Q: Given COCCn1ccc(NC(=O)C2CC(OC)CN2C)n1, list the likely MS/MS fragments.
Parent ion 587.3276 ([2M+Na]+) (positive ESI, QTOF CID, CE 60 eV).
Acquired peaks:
114.0913 26
178.0493 25
192.0750 97
305.1583 999
